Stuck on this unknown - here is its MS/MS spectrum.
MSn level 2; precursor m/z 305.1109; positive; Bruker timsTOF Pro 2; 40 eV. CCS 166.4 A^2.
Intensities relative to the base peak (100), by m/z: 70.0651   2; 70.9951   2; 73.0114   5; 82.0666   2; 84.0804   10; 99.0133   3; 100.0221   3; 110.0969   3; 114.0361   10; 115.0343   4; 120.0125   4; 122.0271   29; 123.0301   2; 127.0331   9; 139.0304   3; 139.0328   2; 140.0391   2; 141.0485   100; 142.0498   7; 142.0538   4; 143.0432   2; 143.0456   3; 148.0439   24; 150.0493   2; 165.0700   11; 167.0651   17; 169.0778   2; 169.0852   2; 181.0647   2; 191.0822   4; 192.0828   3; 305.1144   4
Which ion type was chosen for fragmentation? [M+H]+. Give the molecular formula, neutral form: C11H20N4O2S2. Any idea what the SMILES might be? Cc1csc(N2CCN(CCCS(N)(=O)=O)CC2)n1. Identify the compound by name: 3-[4-(4-methyl-1,3-thiazol-2-yl)piperazin-1-yl]propane-1-sulfonamide.
